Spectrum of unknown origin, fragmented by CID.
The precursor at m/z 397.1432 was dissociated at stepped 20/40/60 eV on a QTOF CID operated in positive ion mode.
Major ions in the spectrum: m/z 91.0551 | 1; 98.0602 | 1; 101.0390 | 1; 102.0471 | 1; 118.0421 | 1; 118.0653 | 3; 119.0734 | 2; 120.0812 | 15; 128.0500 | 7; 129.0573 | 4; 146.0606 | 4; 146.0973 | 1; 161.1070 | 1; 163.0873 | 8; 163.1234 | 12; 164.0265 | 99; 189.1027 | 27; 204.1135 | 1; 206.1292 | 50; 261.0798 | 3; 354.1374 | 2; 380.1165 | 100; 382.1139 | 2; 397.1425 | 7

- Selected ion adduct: [M+H]+
- Anyone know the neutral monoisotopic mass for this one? 396.1353
- Deduce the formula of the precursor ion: C21H22ClN4O2+
- What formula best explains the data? C21H21ClN4O2
- Annotation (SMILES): C(C(=O)N1CCN(c2ccc(C(N)=O)cc2)CC1)c1c[nH]c2ccc(Cl)cc12
